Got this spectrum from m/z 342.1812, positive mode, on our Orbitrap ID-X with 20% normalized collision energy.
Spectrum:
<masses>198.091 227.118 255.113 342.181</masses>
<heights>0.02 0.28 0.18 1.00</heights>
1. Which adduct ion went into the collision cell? [M+H]+
2. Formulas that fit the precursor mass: C19H23N3O3 (-0.1 ppm), C13H24N7O2P (+3.0 ppm), C16H24FN3O4 (-3.4 ppm); 20 CHNOPSFCl formulas within 5 ppm
3. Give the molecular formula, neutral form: C19H23N3O3
4. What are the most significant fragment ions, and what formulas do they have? 255.113 C15H15N2O2+; 227.118 C14H15N2O+
5. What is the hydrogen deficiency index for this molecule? 10
6. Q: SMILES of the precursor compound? CCc1nc2ccccc2c(C(=O)NCC(=O)N2CCOCC2)c1C
